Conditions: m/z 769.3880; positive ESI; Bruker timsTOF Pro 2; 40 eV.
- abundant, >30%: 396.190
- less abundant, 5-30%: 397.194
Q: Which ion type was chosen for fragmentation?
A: [2M+Na]+
Q: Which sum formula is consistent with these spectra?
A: C20H27N3O4
